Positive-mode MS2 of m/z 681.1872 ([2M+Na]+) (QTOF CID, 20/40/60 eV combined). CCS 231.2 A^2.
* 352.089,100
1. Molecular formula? C14H14F3N3O3
